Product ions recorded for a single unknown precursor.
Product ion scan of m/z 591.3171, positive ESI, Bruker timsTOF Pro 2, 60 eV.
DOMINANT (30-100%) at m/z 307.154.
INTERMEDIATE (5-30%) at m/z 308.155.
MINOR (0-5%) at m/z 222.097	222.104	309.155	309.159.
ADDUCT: [2M+Na]+
FORMULA: C16H20N4O
GROUPS: amide, tertiary amine, benzene ring, pyrimidine
SMILES: N(C)(CC(=O)NC1CC1)Cc1nc(C)c2ccccc2n1
